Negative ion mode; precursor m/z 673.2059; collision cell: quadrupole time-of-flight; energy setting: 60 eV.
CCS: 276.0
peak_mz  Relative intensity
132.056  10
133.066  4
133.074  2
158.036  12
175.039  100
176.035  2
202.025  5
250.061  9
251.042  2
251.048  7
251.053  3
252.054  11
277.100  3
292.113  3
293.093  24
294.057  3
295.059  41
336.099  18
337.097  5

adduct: [2M-H]-
formula: C18H15N3O4
precursor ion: C36H29N6O8-
fragments: 336.099 C18H14N3O4-, 158.036 C8H4N3O-, 132.056 C7H6N3-
smiles: C=CCOc1ccc(C(=O)Nc2cccc(-c3noc(=O)[nH]3)c2)cc1
